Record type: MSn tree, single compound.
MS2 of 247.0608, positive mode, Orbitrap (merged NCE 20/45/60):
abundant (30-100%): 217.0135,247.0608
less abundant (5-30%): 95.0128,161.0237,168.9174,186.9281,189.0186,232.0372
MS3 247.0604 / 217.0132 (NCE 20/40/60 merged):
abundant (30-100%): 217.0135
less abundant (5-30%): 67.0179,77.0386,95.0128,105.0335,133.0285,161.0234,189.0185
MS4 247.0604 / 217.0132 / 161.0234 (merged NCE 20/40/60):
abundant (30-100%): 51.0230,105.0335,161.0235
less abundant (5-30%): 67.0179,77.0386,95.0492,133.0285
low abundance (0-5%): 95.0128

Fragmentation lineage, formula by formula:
C13H11O5+, minus C2H6 gives C11H5O5+, minus C2O2 gives C9H5O3+
ADDUCT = [M+H]+
FORMULA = C13H10O5
SMILES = COc1c2ccoc2c(OC)c2oc(=O)ccc12
NAME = Isopimpinellin
